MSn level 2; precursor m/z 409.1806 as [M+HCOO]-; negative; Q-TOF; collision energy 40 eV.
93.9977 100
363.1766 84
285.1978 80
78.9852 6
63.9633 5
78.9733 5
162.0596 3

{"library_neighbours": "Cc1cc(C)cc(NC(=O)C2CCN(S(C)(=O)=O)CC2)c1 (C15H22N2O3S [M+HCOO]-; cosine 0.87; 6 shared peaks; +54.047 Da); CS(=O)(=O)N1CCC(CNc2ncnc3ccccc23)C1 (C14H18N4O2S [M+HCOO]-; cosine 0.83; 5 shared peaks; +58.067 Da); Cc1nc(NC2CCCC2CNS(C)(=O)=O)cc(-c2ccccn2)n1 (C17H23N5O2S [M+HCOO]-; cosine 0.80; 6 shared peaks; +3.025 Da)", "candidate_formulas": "C9H24ClF3N10 (-0.6 ppm), C19H28N2O3S (+0.9 ppm), C12H22F6N6 (+3.8 ppm), C21H29ClO3 (+5.1 ppm), C9H23F3N8O4 (+8.1 ppm); 58 CHNOPSFCl formulas within 10 ppm", "formula": "C19H28N2O3S", "neutral_losses": "CH2O2 (formic acid from the adduct) to 363.1766", "groups": "amide; sulfonamide; benzene ring; piperidine", "smiles": "CC1(C)CCC(NC(=O)C2CCN(S(C)(=O)=O)CC2)c2ccccc21"}
